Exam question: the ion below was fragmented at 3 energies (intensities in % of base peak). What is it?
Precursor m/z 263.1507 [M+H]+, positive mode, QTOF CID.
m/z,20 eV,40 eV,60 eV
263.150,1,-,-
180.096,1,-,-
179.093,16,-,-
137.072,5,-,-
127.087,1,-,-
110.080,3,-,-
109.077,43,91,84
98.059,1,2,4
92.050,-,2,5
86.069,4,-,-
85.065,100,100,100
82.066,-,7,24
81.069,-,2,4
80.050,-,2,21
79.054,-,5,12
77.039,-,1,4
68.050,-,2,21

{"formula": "C13H18N4O2", "smiles": "COC1(c2noc(Cn3nc(C)cc3C)n2)CCC1"}
